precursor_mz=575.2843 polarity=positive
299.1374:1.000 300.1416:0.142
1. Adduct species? [2M+Na]+
2. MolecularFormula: C15H20N2O3
3. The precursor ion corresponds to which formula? C30H40N4NaO6+
4. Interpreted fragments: 299.1374 C15H20N2NaO3+
5. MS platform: Bruker timsTOF Pro 2
6. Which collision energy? 60 eV
7. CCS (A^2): 244.8
